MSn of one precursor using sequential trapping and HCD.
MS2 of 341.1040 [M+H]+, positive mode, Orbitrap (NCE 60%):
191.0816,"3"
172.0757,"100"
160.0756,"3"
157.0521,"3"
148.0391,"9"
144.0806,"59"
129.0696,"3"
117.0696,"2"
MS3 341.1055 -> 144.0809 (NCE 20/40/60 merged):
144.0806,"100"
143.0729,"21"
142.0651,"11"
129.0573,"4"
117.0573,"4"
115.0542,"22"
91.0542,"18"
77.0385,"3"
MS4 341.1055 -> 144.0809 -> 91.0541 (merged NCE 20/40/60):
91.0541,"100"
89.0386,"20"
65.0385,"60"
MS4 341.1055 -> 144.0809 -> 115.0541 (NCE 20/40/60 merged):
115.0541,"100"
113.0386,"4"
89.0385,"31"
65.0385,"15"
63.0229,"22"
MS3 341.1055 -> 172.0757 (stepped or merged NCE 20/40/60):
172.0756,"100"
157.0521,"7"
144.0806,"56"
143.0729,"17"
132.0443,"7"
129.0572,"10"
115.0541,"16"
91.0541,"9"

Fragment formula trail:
C19H18ClN2O2+ -(C9H8ClNO2)-> C10H10N+ -(C3H3N)-> C7H7+
C19H18ClN2O2+ -(C9H8ClNO2)-> C10H10N+ -(CH3N)-> C9H7+
C19H18ClN2O2+ -(C8H8ClNO)-> C11H10NO+
FORMULA: C19H17ClN2O2
SMILES: c1(Cl)cccc(C(=O)N(C)Cc2cc3ccc(C)cc3[nH]c2=O)c1
